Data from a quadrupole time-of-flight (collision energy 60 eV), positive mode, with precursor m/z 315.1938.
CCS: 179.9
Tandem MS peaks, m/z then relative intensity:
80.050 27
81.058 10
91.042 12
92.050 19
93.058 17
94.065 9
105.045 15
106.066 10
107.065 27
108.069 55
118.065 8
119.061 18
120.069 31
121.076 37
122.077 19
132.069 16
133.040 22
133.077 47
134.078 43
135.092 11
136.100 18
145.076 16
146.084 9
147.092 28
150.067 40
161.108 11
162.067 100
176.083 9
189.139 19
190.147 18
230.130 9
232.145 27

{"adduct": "[M+H]+", "formula": "C16H22N6O", "smiles": "C1CCCN(c2cc(CNC(=O)c3n[nH]nc3C)ccn2)CC1", "name": "N-{[2-(azepan-1-yl)pyridin-4-yl]methyl}-5-methyl-2H-1,2,3-triazole-4-carboxamide"}
